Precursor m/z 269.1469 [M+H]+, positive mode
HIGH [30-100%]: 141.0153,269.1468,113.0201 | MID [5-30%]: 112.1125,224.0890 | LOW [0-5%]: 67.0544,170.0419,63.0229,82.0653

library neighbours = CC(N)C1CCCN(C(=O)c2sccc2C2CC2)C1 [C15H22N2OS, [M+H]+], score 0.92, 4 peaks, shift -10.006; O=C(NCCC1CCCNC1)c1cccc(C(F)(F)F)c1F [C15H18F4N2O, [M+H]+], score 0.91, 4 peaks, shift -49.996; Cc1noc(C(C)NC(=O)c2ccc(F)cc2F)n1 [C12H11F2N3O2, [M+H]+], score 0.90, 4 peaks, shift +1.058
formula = C14H18F2N2O
fragments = 224.0890 C12H12F2NO+, 141.0153 C7H3F2O+, 113.0201 C6H3F2+, 112.1125 C7H14N+
smiles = CN(C)C1CC(CNC(=O)c2ccc(F)c(F)c2)C1
instrument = Bruker timsTOF Pro 2
collision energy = stepped 20/40/60 eV
ccs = 160.0
